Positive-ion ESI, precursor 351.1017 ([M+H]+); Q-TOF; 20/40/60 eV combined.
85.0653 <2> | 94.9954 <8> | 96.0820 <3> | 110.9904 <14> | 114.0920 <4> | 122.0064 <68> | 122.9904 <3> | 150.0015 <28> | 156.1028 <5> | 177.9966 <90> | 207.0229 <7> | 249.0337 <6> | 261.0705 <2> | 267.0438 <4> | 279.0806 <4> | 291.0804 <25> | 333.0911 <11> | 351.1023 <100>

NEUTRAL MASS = 350.0936
CANDIDATE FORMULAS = C24H14O3 (+0.4 ppm), C16H18N2O5S (+2.2 ppm), C15H21F2O3PS (+7.8 ppm), C20H18N2S2 (+9.4 ppm); 114 CHNOPSFCl formulas within 10 ppm
FORMULA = C16H18N2O5S
NEUTRAL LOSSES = H2O (water) to 333.0911, C2H4O2 (acetic acid) to 291.0804
RDBE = 9
GROUPS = carboxylic acid, amide, thiophene
SMILES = O=C(O)CCN(CC1CCCO1)C(=O)c1ncoc1-c1cccs1
